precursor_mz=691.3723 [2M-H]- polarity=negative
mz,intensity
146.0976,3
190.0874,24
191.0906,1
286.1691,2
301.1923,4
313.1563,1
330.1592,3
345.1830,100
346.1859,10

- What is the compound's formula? C19H26N2O4
- Assign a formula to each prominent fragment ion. 345.1830 C19H25N2O4-; 301.1923 C18H25N2O2-; 190.0874 C11H12NO2-; 146.0976 C10H12N-
- Candidate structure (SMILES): CON1CCC(CC(=O)N2CCC(CC(=O)O)c3ccccc32)CC1
- MS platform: Bruker timsTOF Pro 2
- Which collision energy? 20/40/60 eV combined
- CCS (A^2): 262.2
